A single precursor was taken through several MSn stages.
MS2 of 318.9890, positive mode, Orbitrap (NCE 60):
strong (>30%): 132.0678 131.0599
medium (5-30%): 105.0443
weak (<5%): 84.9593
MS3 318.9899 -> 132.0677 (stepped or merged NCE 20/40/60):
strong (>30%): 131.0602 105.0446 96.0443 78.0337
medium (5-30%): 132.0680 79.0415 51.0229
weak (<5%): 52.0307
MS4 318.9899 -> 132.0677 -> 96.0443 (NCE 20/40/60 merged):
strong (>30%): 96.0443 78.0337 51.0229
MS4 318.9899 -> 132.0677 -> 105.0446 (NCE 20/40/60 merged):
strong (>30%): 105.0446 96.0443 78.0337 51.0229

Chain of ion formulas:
C14H12BrN2S+ -(C6H4BrS)-> C8H8N2+ -(C2H3)-> C6H5N2+
1. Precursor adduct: [M+H]+
2. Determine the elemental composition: C14H11BrN2S
3. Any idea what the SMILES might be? Brc1ccc(SCc2cn3ccccc3n2)cc1
